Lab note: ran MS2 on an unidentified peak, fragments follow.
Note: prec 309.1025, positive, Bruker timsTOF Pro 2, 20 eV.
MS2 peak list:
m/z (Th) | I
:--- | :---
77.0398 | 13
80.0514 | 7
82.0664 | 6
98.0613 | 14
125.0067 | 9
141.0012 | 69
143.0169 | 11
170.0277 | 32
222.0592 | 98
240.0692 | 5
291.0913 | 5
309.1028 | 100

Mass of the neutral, [M+H]+ basis: 309.1025 - 1.0073 = 308.0952 Da
Formula: C13H16N4O3S, +3.0 ppm, RDBE 8 (one of 55 candidates at 10 ppm).
Interpretation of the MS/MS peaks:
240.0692 C11H14NO3S+, loss of C2H3N3
222.0592 C11H12NO2S+, loss of C2H5N3O
170.0277 C7H8NO2S+, loss of C6H9N3O
143.0169 C6H7O2S+, loss of C7H10N4O
141.0012 C6H5O2S+, loss of C7H12N4O
125.0067 C6H5OS+, loss of C7H12N4O2
98.0613 C5H8NO+, loss of C8H9N3O2S
82.0664 C5H8N+, loss of C8H9N3O3S
77.0398 C6H5+, loss of C7H12N4O3S; phenyl
Portions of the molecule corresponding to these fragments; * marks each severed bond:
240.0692 *CC1(O)CCN(S(=O)(=O)c2ccccc2)C1
222.0592 *CC1(*)CCN(S(=O)(=O)c2ccccc2)C1
143.0169 *S(=O)(=O)c1ccccc1
141.0012 *S(=O)(=O)c1ccccc1
All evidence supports C13H16N4O3S with the connectivity O=S(=O)(c1ccccc1)N1CCC(O)(Cn2ccnn2)C1.
